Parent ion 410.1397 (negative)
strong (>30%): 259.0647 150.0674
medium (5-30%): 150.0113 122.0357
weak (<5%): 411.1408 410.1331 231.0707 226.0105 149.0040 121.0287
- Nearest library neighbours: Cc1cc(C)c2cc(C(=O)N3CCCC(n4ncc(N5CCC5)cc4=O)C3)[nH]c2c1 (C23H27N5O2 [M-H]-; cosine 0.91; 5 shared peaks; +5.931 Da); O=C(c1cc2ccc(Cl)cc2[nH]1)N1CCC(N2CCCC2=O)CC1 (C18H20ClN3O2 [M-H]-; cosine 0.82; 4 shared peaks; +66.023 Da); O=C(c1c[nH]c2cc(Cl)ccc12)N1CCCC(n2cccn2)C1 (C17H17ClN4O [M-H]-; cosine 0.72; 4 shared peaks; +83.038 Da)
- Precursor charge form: [M-H]-
- What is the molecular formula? C21H22ClN5O2
- Write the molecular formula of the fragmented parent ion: C21H21ClN5O2-
- What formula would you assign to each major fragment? 259.0647 C14H12ClN2O-; 150.0674 C7H8N3O-; 122.0357 C5H4N3O-
- SMILES: O=C(c1cc2ccc(Cl)cc2[nH]1)N1CCCC(n2ncc(N3CCC3)cc2=O)C1
- Instrument: Bruker timsTOF Pro 2
- Energy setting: 40 eV
- Collision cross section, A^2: 186.1
